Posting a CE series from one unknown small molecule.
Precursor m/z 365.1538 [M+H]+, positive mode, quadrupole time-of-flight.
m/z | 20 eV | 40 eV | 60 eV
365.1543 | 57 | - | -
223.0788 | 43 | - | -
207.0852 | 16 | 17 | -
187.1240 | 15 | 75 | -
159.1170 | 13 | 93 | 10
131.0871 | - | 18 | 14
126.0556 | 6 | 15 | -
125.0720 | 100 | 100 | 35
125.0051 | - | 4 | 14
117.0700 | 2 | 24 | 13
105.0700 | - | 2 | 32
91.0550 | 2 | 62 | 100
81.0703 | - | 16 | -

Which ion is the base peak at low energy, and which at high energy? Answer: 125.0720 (C6H9N2O+) and 91.0550 (C7H7+), respectively.
Fragments	223.0788 C12H15O2S+; 207.0852 C12H15OS+; 159.1170 C12H15+; 131.0871 C10H11+; 126.0556 C6H8NO2+; 125.0720 C6H9N2O+; 125.0051 C6H5OS+; 117.0700 C9H9+
Formula	C18H24N2O4S
Name	4-cyclohexyl-N-[2-(2,5-dioxopyrrolidin-1-yl)ethyl]benzene-1-sulfonamide
Smiles	O=C1CCC(=O)N1CCNS(=O)(=O)c1ccc(C2CCCCC2)cc1
